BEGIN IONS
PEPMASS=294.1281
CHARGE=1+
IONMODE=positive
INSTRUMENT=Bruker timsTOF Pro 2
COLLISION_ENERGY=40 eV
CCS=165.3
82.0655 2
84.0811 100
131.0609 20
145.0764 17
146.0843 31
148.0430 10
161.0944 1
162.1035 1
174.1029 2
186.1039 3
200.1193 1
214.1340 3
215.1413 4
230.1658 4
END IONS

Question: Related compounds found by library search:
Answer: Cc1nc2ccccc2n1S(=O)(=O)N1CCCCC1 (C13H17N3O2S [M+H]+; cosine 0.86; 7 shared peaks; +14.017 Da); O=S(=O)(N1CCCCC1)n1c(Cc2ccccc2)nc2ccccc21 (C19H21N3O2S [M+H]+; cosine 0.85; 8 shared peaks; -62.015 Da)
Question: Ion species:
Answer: [M+H]+
Question: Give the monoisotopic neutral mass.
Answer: 293.1198
Question: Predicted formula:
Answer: C14H19N3O2S
Question: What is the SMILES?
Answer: c1nc2cc(C)c(C)cc2n1S(=O)(=O)N1CCCCC1
Question: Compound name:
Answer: 5,6-dimethyl-1-(piperidine-1-sulfonyl)-1H-1,3-benzodiazole
